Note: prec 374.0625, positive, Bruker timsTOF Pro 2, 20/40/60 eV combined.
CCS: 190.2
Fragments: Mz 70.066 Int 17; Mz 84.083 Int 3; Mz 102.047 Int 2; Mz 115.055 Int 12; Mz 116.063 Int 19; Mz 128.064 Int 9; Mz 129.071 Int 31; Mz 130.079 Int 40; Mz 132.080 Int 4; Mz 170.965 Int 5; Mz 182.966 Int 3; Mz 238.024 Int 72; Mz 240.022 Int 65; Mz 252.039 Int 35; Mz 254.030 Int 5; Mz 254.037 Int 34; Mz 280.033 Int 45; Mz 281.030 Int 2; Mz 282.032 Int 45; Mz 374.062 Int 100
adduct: [M+H]+
neutral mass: 373.0538
formula: C16H16BrN5O
smiles: N#Cc1ncn(CC(=O)N2CCC(c3ccccc3Br)CC2)n1
